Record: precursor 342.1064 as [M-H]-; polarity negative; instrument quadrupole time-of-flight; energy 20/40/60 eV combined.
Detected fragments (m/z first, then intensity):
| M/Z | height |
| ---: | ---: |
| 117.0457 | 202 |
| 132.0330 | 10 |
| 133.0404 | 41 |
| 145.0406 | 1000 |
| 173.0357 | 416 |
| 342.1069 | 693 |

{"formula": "C18H15F2N3O2", "smiles": "O=C(Cn1c(=O)[nH]c2ccccc21)N1CCc2c(F)ccc(F)c2C1", "name": "1-[2-(5,8-difluoro-1,2,3,4-tetrahydroisoquinolin-2-yl)-2-oxoethyl]-2,3-dihydro-1H-1,3-benzodiazol-2-one"}
